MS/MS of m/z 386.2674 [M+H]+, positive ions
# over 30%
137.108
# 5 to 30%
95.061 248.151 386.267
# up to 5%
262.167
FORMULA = C20H31N7O
FRAGMENTS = 262.167 C13H20N5O+; 248.151 C12H18N5O+; 137.108 C8H13N2+; 95.061 C5H7N2+
SMILES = CNC(=O)c1nc(C)c(C)c(N2CCC(NCc3cn(C(C)C)nc3C)C2)n1
INSTRUMENT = Bruker timsTOF Pro 2
COLLISION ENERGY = 20 eV
CCS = 200.5
